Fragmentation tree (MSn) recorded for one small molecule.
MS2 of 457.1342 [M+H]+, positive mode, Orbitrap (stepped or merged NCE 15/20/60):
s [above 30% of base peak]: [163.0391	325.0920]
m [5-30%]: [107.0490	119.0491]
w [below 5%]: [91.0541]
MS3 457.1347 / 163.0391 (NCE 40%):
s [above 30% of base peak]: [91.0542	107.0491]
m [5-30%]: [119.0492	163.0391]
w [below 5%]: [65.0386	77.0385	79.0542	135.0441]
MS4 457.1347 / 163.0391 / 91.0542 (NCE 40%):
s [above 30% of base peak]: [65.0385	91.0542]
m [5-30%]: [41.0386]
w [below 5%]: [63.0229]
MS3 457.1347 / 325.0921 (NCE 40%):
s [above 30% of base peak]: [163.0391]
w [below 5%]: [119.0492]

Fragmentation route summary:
C20H25O12+, minus C11H18O9 gives C9H7O3+
C20H25O12+, minus C5H8O4 gives C15H17O8+
1. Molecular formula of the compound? C20H24O12
2. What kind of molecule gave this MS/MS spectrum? Phenylpropanoids and polyketides > Coumarins and derivatives > Coumarin glycosides
3. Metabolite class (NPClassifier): Shikimates and Phenylpropanoids > Coumarins
4. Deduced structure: O=c1ccc2ccc(OC3OC(COC4OCC(O)C(O)C4O)C(O)C(O)C3O)cc2o1
